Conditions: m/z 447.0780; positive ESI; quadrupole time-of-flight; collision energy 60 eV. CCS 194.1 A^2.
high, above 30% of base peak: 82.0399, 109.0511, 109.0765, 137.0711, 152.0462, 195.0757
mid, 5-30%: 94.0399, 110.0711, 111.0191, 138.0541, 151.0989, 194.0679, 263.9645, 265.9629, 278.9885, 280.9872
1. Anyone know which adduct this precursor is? [M+H]+
2. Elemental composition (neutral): C18H19BrN6O3
3. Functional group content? methoxy, benzene ring, imidazole, pyrimidine, aryl bromide
4. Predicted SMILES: c1c(Br)ccc(OC)c1-c1nnc2n(CCC)c3c(=O)n(C)c(=O)n(C)c3n12
